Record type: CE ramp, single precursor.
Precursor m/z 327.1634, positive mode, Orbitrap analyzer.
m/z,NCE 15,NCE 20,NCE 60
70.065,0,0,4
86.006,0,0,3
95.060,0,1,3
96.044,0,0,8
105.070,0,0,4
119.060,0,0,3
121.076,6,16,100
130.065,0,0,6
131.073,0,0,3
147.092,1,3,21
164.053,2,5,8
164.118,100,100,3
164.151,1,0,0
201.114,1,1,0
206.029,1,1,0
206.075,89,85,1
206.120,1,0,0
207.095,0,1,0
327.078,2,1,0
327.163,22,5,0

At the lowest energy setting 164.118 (C9H14N3+) is the base peak; at the highest, 121.076 (C7H9N2+) is.
The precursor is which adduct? [M+H]+
Provide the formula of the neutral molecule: C18H22N4S
Resolved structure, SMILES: c1(C)cc(C)ccc1NC(=S)N1CCN(c2ccccn2)CC1
